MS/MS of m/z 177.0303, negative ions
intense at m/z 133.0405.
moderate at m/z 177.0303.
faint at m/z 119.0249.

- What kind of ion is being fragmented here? [M-H]-
- Monoisotopic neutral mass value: 178.0378
- What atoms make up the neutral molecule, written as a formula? C8H6N2O3
- Report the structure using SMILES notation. O=C1Cc2c(C(=O)O)ccnc2N1
- Instrument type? Orbitrap ID-X
- Collision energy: NCE 15%
